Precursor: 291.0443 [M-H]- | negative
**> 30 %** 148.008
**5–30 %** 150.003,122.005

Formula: C13H12N2O4S
Assign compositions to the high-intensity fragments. 150.003 C7H4NOS-
Structure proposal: O=C(O)C1CCCN1C(=O)c1ncoc1-c1cccs1
Name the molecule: (2R)-1-[5-(thiophen-2-yl)-1,3-oxazole-4-carbonyl]pyrrolidine-2-carboxylic acid
Which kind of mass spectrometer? Bruker timsTOF Pro 2
Energy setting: 40 eV
CCS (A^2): 165.8
